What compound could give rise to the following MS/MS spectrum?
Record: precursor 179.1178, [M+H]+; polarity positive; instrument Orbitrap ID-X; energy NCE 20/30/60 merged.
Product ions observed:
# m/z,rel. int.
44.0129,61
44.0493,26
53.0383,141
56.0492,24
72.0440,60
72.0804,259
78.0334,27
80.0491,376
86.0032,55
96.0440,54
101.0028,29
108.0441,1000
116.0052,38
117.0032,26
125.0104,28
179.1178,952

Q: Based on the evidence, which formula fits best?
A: C10H14N2O
Q: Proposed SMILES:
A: c1ncccc1C(=O)N(CC)CC
Q: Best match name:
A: Nikethamide
